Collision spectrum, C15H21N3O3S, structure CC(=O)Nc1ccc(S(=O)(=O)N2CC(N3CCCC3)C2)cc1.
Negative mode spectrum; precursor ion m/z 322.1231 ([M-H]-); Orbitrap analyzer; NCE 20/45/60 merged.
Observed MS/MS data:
strong (>30%): 133.0525 [C8H7NO-] 149.0473 322.1230
medium (5-30%): 122.0240 197.0142 [C8H7NO3S-] 225.0329 [C9H9N2O3S-]
weak (<5%): 94.0292 134.0239
